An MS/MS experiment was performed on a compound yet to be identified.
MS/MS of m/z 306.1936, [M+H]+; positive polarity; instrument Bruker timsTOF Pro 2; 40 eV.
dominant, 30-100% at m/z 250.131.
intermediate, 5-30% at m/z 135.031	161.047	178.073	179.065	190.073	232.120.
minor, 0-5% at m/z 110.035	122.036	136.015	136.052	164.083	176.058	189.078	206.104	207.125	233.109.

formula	C15H23N5O2
groups	aniline nitrogen; morpholine; pyrazole; pyrimidine
smiles	CC1(C)CN(c2nc3c(cnn3C(C)(C)C)c(=O)[nH]2)CCO1
name	1-tert-butyl-6-(2,2-dimethylmorpholin-4-yl)-1H,4H,5H-pyrazolo[3,4-d]pyrimidin-4-one
